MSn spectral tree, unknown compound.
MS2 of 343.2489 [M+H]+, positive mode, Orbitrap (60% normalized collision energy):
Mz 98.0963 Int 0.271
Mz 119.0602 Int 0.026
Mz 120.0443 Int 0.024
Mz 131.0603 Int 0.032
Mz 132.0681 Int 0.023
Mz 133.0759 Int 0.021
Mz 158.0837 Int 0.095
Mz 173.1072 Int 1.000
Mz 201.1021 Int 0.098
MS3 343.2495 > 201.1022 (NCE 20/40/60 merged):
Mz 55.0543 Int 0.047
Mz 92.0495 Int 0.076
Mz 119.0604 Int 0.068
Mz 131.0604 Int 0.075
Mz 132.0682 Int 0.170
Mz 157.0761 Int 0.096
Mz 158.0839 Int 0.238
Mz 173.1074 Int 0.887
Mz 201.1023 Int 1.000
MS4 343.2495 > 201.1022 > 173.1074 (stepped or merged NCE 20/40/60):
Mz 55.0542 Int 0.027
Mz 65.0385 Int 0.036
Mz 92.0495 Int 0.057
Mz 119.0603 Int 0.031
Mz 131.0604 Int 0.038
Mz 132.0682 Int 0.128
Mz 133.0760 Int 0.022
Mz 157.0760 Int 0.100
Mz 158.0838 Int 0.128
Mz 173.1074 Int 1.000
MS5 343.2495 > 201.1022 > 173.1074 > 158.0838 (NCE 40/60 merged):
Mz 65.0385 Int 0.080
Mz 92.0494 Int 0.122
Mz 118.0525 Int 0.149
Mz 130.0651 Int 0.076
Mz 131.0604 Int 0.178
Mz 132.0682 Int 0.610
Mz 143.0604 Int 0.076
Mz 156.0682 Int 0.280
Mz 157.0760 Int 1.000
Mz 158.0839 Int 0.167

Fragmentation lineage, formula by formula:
C20H31N4O+ -(C8H18N2)-> C12H13N2O+ -(CO)-> C11H13N2+ -(CH3)-> C10H10N2+
Which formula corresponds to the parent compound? C20H30N4O. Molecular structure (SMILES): n1c(CC(C)(C)C(=O)N2CCC(CN(C)C)CC2)[nH]c2ccccc12.
